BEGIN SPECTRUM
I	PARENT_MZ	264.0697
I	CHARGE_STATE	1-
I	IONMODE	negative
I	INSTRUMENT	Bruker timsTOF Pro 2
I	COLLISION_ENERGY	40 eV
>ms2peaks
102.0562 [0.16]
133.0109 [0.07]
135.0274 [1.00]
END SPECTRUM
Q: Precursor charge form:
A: [M-H]-
Q: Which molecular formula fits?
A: C13H15NO3S
Q: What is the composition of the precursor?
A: C13H14NO3S-
Q: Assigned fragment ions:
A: 135.0274 C8H7S-, 133.0109 C8H5S-, 102.0562 C4H8NO2-
Q: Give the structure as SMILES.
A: CN(CCC(=O)O)C(=O)C1CSc2ccccc21
